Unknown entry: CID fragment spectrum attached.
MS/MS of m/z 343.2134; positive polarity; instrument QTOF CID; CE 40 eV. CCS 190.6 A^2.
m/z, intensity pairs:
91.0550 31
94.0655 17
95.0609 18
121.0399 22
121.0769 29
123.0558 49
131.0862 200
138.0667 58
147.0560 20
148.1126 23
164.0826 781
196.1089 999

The [M+H]+ assignment implies a neutral mass of 343.2134 - 1.0073 = 342.2061 Da.
formula_candidates=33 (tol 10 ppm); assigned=C19H26N4O2; error=+1.6 ppm; rdbe=9
Top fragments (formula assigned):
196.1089 C9H14N3O2+, loss of C10H13N
164.0826 C8H10N3O+, loss of C11H17NO
138.0667 C6H8N3O+, loss of C13H19NO
131.0862 C10H11+, loss of C9H16N4O2
123.0558 C6H7N2O+, loss of C13H20N2O
91.0550 C7H7+, loss of C12H20N4O2; benzyl/tropylium
Fragment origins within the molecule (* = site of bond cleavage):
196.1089 *C(=O)Nc1c(C)nn(CCOC)c1C
164.0826 *CCn1nc(C)c(NC(*)=O)c1C
138.0667 *C(=O)Nc1c(C)nn(*)c1C
131.0862 *Cc1ccccc1C(*)CC
Conclusion: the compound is c1(C)c(NC(=O)N2Cc3ccccc3C2CC)c(C)nn1CCOC, formula C19H26N4O2.
